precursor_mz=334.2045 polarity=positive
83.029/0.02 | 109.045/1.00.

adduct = [M+H]+
neutral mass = 333.1965
candidate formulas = C17H24FN5O (+2.2 ppm), C17H27N5S (-4.5 ppm), C12H27N7O2S (+7.6 ppm); 18 CHNOPSFCl formulas within 10 ppm
formula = C17H24FN5O
name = 3-[2-(dimethylamino)-2-(1-methyl-1H-pyrazol-4-yl)ethyl]-1-[(4-fluorophenyl)methyl]-1-methylurea
smiles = CN(Cc1ccc(F)cc1)C(=O)NCC(c1cnn(C)c1)N(C)C
instrument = Bruker timsTOF Pro 2
collision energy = 40 eV
ccs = 182.2
